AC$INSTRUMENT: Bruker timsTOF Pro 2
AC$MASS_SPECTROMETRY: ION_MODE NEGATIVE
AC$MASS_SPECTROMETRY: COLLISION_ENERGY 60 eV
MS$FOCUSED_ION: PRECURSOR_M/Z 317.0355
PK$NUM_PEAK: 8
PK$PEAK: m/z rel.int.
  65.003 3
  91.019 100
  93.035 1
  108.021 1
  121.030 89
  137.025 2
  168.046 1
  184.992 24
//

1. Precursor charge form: [M-H]-
2. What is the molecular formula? C13H10N4O4S
3. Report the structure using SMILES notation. O=S(=O)(Nc1ccc2[nH]nnc2c1)c1ccc2c(c1)OCO2
